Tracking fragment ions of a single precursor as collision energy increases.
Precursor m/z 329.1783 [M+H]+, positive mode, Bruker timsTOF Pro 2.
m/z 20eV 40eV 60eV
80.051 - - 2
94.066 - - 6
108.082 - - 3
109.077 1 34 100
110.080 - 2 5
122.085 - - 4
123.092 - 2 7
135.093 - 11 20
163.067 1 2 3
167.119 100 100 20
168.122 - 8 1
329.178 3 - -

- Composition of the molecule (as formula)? C18H21FN4O
- Structure, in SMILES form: COCCn1nc(C)c(CNc2ccnc3cc(F)ccc23)c1C
- Putative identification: 7-fluoro-N-{[1-(2-methoxyethyl)-3,5-dimethyl-1H-pyrazol-4-yl]methyl}quinolin-4-amine
